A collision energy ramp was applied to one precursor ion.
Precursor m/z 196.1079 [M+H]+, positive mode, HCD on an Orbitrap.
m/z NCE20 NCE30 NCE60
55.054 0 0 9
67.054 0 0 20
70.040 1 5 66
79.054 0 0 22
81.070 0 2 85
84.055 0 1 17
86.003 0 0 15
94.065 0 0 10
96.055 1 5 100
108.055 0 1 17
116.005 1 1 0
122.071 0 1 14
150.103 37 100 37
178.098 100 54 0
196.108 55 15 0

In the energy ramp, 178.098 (C9H12N3O+) starts as the base peak and 96.055 (C4H6N3+) ends as it.
formula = C9H13N3O2
smiles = O=C(O)C1CCC(c2ncn[nH]2)CC1
